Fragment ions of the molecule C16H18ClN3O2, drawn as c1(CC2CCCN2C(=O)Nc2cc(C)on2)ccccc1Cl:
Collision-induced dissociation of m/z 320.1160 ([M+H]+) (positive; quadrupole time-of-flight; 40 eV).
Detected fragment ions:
30-100%: 125.016 [C7H6Cl+],222.068 [C12H13ClNO+] | 5-30%: 99.056 [C4H7N2O+],125.035 [C5H5N2O2+],151.032 [C9H8Cl+],204.057 [C12H11ClN+]
